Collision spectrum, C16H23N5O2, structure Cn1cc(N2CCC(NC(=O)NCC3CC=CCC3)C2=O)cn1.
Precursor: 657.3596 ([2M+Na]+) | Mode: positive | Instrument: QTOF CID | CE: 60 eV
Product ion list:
[
99.092 -- 23 = C5H11N2+
110.072 -- 12 = C5H8N3+
164.082 -- 31 = C8H10N3O+
168.114 -- 100 = C8H14N3O+
181.108 -- 43 = C8H13N4O+
229.070 -- 23 = C9H10N4NaO2+
]
